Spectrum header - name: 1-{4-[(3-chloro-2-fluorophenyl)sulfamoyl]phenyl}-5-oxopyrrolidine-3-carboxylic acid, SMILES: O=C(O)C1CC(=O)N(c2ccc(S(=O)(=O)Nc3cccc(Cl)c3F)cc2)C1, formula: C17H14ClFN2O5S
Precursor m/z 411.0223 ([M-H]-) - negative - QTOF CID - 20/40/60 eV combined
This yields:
99.009, 22 (C4H3O3-); 118.030, 40 (C7H4NO-); 134.025, 12; 142.994, 8; 144.002, 9 (C6H4ClFN-); 159.069, 46; 175.064, 7; 181.992, 20 (C7H4NO3S-);
223.031, 5; 299.005, 2 (C15H8ClN2OS-); 311.007, 99 (C13H9ClFN2O2S-); 324.984, 2; 367.034, 60 (C16H13ClFN2O3S-); 381.012, 7 (C16H11ClFN2O4S-); 411.022, 100 (C17H13ClFN2O5S-)
Collision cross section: 193.9
